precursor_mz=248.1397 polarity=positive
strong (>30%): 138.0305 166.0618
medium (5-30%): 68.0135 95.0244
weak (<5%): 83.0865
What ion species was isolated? [M+H]+. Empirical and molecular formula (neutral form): C13H17N3O2. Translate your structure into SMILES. O=c1c(C#N)cn(CC)c(=O)n1CC1CCCC1. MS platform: Bruker timsTOF Pro 2. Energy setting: 20/40/60 eV combined. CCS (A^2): 158.6.
